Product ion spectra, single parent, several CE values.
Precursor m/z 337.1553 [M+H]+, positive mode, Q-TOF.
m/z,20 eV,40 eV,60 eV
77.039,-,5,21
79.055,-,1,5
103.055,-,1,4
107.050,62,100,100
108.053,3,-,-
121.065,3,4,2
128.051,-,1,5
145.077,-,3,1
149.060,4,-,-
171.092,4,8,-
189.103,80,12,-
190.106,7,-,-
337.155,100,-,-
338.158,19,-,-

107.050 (C7H7O+) becomes the base peak at high energy, while 337.155 (C20H21N2O3+) holds that role at low energy.
Which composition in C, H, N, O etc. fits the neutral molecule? C20H20N2O3
Structure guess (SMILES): N#Cc1cccc(C2CN(C(=O)CCc3ccc(O)cc3)CCO2)c1
Structure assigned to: 3-{4-[3-(4-hydroxyphenyl)propanoyl]morpholin-2-yl}benzonitrile
